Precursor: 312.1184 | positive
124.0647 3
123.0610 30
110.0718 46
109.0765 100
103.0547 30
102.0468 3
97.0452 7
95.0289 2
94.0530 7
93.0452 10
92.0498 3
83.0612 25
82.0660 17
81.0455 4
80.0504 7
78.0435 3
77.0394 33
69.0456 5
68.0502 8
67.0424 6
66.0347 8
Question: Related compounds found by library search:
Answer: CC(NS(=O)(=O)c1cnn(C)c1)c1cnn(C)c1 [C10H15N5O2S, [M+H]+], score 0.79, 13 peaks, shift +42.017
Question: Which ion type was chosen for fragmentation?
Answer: [M+H]+
Question: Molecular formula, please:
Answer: C14H18FN3O2S
Question: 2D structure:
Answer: Cc1cc(S(=O)(=O)NC(C)c2cnn(C)c2)cc(C)c1F
Question: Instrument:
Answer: Bruker timsTOF Pro 2
Question: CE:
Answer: 60 eV
Question: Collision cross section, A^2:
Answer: 178.7
